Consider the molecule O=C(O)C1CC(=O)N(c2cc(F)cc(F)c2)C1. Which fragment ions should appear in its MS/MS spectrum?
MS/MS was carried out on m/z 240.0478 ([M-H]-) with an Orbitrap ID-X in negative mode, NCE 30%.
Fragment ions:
55.0185 7
67.0185 8
99.0084 100
128.0314 47
154.0106 10
196.0575 86
210.0368 6
240.0476 3
